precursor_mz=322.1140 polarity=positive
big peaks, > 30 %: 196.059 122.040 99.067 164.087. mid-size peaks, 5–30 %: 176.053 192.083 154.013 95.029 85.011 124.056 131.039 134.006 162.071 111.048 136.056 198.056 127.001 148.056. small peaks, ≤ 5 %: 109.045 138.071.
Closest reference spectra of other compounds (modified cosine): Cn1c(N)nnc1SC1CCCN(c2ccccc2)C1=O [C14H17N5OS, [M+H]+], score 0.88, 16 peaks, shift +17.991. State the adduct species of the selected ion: [M+H]+. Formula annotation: C14H16FN5OS. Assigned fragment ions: 196.059 C10H11FNS+; 192.083 C11H11FNO+; 176.053 C10H10NS+; 164.087 C10H11FN+; 154.013 C7H5FNS+; 122.040 C7H5FN+; 99.067 C3H7N4+; 95.029 C6H4F+. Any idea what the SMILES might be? Cn1c(N)nnc1SC1CCCN(c2ccccc2F)C1=O. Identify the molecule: 3-[(5-amino-4-methyl-4H-1,2,4-triazol-3-yl)sulfanyl]-1-(2-fluorophenyl)piperidin-2-one. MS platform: Bruker timsTOF Pro 2. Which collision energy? 60 eV. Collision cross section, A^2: 172.3.
